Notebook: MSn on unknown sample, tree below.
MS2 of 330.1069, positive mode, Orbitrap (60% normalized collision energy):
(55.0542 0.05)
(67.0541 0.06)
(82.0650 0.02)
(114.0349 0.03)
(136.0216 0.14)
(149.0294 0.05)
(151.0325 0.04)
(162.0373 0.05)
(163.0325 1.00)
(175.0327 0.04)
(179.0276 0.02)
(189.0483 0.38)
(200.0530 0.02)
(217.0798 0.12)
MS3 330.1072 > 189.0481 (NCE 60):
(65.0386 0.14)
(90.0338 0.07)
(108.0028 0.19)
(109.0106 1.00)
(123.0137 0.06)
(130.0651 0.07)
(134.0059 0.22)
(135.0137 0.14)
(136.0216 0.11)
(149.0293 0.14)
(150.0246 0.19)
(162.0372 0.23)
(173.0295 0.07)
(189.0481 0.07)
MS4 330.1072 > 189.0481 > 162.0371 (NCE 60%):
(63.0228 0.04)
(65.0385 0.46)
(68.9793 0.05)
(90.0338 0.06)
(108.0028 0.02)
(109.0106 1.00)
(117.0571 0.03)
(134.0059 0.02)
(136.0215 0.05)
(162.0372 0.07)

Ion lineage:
C17H17FN3OS+ -(C7H8FNO)-> C10H9N2S+ -(CHN)-> C9H8NS+
{"adduct": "[M+H]+", "formula": "C17H16FN3OS", "smiles": "Fc1ccc(OCC2CCN(c3nc4ccccc4s3)C2)nc1"}
